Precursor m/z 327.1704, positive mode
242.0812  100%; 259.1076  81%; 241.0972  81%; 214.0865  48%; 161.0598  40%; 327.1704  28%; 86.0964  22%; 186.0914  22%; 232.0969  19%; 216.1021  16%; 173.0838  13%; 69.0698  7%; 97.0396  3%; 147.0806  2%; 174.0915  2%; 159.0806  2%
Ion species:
[M+H]+
Based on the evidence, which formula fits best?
C19H22N2O3
Parent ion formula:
C19H23N2O3+
What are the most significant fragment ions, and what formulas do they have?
259.1076 C14H15N2O3+; 242.0812 C14H12NO3+; 241.0972 C14H13N2O2+
Tentative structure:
c12cc(-c3cc(CC(=O)NC4CCCC4)no3)ccc1OC(C)C2
Instrument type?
Orbitrap ID-X
Energy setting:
NCE 30
